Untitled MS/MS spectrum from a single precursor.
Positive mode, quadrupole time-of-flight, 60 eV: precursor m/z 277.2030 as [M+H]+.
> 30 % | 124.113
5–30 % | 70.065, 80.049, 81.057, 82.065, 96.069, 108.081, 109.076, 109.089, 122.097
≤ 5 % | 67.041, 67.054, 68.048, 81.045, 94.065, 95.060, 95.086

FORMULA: C15H24N4O
SMILES: Cn1ccnc1CCNC(=O)C(C1CC1)N1CCCC1
